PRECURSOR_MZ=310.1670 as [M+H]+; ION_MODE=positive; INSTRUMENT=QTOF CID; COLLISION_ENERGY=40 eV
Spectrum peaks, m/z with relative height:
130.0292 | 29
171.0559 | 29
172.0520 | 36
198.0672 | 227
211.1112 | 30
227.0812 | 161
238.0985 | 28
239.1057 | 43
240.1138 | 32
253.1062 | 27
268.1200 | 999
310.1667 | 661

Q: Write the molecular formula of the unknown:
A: C17H19N5O
Q: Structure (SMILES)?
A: CCCn1nc(-c2nnc3n2CCCC3)c2ccccc2c1=O
